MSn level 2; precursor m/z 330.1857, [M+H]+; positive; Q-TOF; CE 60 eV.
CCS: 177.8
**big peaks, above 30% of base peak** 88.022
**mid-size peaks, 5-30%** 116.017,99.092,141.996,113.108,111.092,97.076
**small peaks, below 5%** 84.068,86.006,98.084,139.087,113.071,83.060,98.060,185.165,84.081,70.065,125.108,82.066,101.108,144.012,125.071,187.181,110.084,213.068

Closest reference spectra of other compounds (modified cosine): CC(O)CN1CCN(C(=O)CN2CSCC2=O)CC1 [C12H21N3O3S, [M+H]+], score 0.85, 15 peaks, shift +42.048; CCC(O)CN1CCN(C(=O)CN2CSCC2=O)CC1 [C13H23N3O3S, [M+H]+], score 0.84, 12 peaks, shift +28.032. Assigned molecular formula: C15H27N3O3S. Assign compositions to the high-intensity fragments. 141.996 C5H4NO2S+, 116.017 C4H6NOS+, 113.108 C6H13N2+, 111.092 C6H11N2+, 99.092 C5H11N2+, 97.076 C5H9N2+, 88.022 C3H6NS+, 84.068 C4H8N2+. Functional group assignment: amide, lactam, alcohol, tertiary amine, thioether, piperazine. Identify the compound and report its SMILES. CC(C)(C)C(O)CN1CCN(C(=O)CN2CSCC2=O)CC1.
